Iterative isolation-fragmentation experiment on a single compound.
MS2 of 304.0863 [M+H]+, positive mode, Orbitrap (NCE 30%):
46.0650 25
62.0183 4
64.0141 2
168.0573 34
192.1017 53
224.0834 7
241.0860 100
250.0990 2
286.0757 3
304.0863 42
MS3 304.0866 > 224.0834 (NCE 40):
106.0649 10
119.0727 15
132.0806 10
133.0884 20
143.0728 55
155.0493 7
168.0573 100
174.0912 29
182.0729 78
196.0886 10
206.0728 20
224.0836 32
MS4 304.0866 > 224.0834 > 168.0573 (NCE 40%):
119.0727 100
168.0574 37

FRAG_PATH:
C14H20Cl2NO2+ -(C2H5ClO)-> C12H15ClNO+ -(C3H4O)-> C9H11ClN+
Formula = C14H19Cl2NO2
Smiles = O=C(O)CCCc1ccc(N(CCCl)CCCl)cc1
Name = chlorambucil
